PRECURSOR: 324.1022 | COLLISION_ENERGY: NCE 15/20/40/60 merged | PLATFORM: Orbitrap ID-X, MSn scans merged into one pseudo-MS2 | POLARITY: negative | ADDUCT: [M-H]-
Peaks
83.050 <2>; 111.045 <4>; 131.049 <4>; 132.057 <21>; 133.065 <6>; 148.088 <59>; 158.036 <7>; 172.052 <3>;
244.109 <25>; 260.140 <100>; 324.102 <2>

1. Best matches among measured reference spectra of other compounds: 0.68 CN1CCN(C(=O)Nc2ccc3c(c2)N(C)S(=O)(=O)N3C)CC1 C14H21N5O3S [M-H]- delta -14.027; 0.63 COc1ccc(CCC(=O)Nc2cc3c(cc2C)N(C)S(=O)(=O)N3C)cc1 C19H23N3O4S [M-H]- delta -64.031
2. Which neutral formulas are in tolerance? C14H19N3O4S (-0.5 ppm), C17H15F4NO (+1.5 ppm), C7H16F5N7S (-4.1 ppm); 27 CHNOPSFCl formulas within 5 ppm
3. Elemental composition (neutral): C14H19N3O4S
4. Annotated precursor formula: C14H18N3O4S-
5. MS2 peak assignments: 260.140 C14H18N3O2-; 244.109 C13H14N3O2-; 148.088 C8H10N3-; 111.045 C6H7O2-
6. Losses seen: O2S (sulfur dioxide) to 260.140
7. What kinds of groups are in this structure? amide, aniline nitrogen, sulfonamide, benzene ring
8. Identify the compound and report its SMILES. CN1c2ccc(NC(=O)C3CCOCC3)cc2N(C)S1(=O)=O
